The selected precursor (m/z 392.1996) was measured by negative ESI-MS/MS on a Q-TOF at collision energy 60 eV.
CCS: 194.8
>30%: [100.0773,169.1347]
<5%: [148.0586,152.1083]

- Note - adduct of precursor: [M+HCOO]-
- exact_mass_neutral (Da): 347.2009
- Candidate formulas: C14H29F4N3S (-1.3 ppm), C19H26FN3O2 (+1.4 ppm), C16H27F2N3O3 (-1.9 ppm); 28 CHNOPSFCl formulas within 10 ppm
- Elemental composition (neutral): C19H26FN3O2
- Which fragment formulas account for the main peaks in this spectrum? 169.1347 C9H17N2O-, 152.1083 C9H14NO-, 100.0773 C5H10NO-
- Give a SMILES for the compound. CCCNC(=O)C1CCCN(C(=O)NC2CCc3cc(F)ccc32)C1
- Common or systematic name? N1-(5-fluoro-2,3-dihydro-1H-inden-1-yl)-N3-propylpiperidine-1,3-dicarboxamide
